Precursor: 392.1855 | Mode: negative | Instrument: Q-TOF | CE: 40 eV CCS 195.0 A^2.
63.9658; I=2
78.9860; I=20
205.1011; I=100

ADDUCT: [M+HCOO]-
NEUTRAL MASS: 347.1879
CANDIDATE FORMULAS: C16H22FN7O (+0.9 ppm), C15H29N3O4S (-1.7 ppm), C10H24F3N7O3 (-5.7 ppm); 34 CHNOPSFCl formulas within 10 ppm
FORMULA: C15H29N3O4S
GROUPS: alcohol; sulfonamide; urea; piperidine
SMILES: CCC1CN(S(C)(=O)=O)CCC1NC(=O)NC1CCC(O)CC1
